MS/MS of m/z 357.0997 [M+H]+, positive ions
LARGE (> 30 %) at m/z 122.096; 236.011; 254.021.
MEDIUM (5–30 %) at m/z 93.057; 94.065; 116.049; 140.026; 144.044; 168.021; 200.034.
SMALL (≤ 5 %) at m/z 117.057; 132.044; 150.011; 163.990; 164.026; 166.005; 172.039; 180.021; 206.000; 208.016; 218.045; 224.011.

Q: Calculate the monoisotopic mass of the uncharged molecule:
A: 356.0928
Q: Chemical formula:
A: C19H17ClN2O3
Q: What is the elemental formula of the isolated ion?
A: C19H18ClN2O3+
Q: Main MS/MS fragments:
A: 236.011 C11H7ClNO3+, 144.044 C9H6NO+, 122.096 C8H12N+, 94.065 C6H8N+, 93.057 C6H7N+
Q: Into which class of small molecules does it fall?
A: Benzenoids > Benzene and substituted derivatives > Anilides
Q: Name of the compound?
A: Laquinimod
Q: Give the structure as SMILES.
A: CCN(C(=O)c1c(O)c2c(Cl)cccc2n(C)c1=O)c1ccccc1
Q: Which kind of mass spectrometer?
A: Orbitrap ID-X
Q: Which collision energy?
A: stepped or merged NCE 15/20/30/60
